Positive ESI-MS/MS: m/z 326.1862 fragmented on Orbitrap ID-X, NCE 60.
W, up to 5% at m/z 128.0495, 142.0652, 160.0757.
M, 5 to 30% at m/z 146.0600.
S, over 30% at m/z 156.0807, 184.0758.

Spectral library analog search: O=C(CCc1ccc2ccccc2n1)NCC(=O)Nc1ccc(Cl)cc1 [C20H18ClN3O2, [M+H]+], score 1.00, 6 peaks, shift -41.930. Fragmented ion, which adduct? [M+H]+. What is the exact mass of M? 325.1790. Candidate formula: C19H23N3O2. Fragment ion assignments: 184.0758 C12H10NO+; 156.0807 C11H10N+; 146.0600 C9H8NO+; 128.0495 C9H6N+. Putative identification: N-methyl-1-[3-(quinolin-2-yl)propanoyl]piperidine-4-carboxamide. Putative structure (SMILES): CNC(=O)C1CCN(C(=O)CCc2ccc3ccccc3n2)CC1.
